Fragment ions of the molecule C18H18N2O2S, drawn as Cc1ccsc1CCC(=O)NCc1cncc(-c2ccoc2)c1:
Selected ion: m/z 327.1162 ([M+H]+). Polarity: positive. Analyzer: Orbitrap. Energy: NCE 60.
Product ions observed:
{67.0539, 2%}
{103.0538, 15%}
{111.0259, 100%}
{125.0415, 6%}
{130.0647, 28%}
{131.0488, 4%}
{146.0597, 6%}
{158.0597, 58%}
{159.0675, 10%}
{173.0708, 25%}
{175.0864, 29%}
